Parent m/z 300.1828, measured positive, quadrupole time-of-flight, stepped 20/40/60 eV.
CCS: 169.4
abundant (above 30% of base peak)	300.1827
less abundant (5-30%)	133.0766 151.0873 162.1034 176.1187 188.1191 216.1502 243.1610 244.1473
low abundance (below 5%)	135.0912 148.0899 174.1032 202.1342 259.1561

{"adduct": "[M+H]+", "candidate_formulas": "C13H22FN5O2 (-0.8 ppm), C16H21N5O (+3.1 ppm), C15H26ClN3O (-3.1 ppm), C10H23F2N5O3 (-4.6 ppm), C16H29NS2 (+4.6 ppm); 15 CHNOPSFCl formulas within 10 ppm", "formula": "C16H21N5O", "fragments": "216.1502 C13H18N3+, 188.1191 C11H14N3+, 162.1034 C9H12N3+", "smiles": "Cc1cc(N2CCCC(c3nc(C)no3)C2)nc(C2CC2)n1", "name": "2-cyclopropyl-4-methyl-6-[3-(3-methyl-1,2,4-oxadiazol-5-yl)piperidin-1-yl]pyrimidine"}
